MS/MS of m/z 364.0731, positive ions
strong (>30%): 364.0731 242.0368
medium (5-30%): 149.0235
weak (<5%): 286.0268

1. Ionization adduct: [M+H-H2O]+
2. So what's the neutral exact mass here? 381.0768
3. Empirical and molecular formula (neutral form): C21H16ClNO4
4. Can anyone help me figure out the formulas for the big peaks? 242.0368 C14H9ClNO+; 149.0235 C8H5O3+
5. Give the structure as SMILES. O=C(Nc1ccc(Cl)cc1C(O)c1ccccc1)c1ccc2c(c1)OCO2
6. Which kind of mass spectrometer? Orbitrap ID-X
7. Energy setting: NCE 20
